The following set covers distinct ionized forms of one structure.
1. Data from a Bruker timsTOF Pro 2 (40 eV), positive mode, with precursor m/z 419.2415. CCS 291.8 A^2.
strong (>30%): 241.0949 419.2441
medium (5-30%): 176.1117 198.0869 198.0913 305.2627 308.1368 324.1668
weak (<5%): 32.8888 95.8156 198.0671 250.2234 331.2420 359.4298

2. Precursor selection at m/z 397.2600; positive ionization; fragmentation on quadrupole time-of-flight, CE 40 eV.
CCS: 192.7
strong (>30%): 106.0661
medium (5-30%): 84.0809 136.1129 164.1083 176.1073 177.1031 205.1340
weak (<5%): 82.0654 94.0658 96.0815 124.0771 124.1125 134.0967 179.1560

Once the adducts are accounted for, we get 396.2523 from 419.2415 as [M+Na]+; 396.2527 from 397.2600 as [M+H]+.
Formula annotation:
C23H32N4O2
Determine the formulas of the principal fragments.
from the [M+Na]+ precursor, 324.1668 C17H23N3NaO2+, 308.1368 C16H19N3NaO2+, 241.0949 C12H14N2NaO2+, 198.0913 C13H12NO+, 198.0671 C11H8N3O+
Predicted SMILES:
Cc1ccc(C)n1C1CCN(C(=O)NCc2ccc(NC(=O)C(C)C)cc2)CC1
